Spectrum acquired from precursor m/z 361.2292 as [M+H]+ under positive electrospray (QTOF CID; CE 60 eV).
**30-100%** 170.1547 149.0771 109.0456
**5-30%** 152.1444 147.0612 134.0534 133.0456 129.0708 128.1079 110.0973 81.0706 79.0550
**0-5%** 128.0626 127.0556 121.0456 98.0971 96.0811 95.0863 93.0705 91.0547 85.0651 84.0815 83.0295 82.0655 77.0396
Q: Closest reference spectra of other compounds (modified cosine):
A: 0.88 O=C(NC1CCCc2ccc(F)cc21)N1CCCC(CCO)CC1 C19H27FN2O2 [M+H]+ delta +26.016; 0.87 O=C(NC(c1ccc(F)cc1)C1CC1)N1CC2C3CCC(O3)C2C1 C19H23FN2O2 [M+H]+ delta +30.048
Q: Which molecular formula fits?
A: C21H29FN2O2
Q: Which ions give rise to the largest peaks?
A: 170.1547 C10H20NO+, 149.0771 C10H10F+, 134.0534 C9H7F+, 109.0456 C7H6F+, 81.0706 C6H9+
Q: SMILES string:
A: O=C(NC1CCCc2c(F)cccc21)N1CCC(C2CCCCO2)CC1
Q: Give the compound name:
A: N-(5-fluoro-1,2,3,4-tetrahydronaphthalen-1-yl)-4-(oxan-2-yl)piperidine-1-carboxamide
